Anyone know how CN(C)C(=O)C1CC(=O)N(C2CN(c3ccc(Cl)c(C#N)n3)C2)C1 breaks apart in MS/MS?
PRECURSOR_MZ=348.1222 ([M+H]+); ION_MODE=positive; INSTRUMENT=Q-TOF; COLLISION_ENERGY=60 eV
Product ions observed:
{"ions": [[136.9908,100.0],[166.0174,48.2],[156.0563,45.0],[192.0331,31.7],[72.0455,28.4],[157.0638,23.4],[101.0140,14.3],[139.0063,13.9]]}
Ion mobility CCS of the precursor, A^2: 181.1
